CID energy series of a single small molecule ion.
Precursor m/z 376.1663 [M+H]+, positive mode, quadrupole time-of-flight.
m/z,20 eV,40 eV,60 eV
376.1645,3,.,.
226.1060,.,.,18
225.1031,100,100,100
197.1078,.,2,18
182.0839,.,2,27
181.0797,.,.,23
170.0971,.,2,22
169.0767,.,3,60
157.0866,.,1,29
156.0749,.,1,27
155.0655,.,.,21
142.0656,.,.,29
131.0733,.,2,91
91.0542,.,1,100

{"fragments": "225.1031 C14H13N2O+; 197.1078 C13H13N2+; 182.0839 C12H10N2+; 169.0767 C11H9N2+; 91.0542 C7H7+", "formula": "C22H21N3O3", "smiles": "CC(=O)Nc1ccc(OC(=O)c2nn(-c3ccc(C)cc3)c3c2CCC3)cc1", "name": "4-acetamidophenyl 1-(4-methylphenyl)-1H,4H,5H,6H-cyclopenta[c]pyrazole-3-carboxylate"}
